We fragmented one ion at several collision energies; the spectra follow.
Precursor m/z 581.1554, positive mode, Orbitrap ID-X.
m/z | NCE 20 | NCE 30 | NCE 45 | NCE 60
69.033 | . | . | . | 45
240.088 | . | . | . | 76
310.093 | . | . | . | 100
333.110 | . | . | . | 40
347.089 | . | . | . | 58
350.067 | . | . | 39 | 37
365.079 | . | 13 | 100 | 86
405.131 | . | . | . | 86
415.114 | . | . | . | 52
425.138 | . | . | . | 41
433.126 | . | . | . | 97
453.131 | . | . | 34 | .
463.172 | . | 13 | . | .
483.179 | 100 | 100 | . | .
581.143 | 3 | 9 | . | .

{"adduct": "[M+H]+", "fragments": "483.179 C23H24FN6O5+, 463.172 C23H23N6O5+, 433.126 C21H17N6O5+, 69.033 C4H5O+", "formula": "C23H26FN6O9P", "smiles": "COc1cc(Nc2ncc(F)c(Nc3ccc4c(n3)N(COP(=O)(O)O)C(=O)C(C)(C)O4)n2)cc(OC)c1OC", "name": "Fostamatinib"}
